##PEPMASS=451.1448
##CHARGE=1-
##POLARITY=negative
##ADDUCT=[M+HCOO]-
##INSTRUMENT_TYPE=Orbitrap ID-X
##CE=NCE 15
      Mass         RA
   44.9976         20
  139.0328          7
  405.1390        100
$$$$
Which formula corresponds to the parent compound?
C22H22N4O2S
Loss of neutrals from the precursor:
CH2O2 (formic acid from the adduct) to 405.1390
Compound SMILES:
Cc1cc(C)nc(SCc2ccc(C(=O)NCCc3c[nH]c4ccccc34)o2)n1
Which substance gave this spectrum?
5-{[(4,6-dimethylpyrimidin-2-yl)sulfanyl]methyl}-N-[2-(1H-indol-3-yl)ethyl]furan-2-carboxamide
